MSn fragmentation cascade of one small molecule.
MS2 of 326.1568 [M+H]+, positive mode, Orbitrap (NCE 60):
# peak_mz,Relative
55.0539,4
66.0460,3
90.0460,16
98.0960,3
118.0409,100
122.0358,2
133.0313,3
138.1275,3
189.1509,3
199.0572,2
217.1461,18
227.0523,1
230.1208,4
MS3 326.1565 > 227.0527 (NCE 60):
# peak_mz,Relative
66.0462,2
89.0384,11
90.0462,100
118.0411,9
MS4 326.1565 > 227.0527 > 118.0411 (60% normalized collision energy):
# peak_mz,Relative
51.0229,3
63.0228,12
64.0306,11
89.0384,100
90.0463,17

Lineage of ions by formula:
C20H24NOS+ -(C6H13N)-> C14H11OS+ -(C6H5S)-> C8H6O+
Q: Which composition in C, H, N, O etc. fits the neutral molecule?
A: C20H23NOS
Q: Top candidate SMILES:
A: O=C(c1ccc(CSc2ccccc2)cc1)N1CCCCCC1
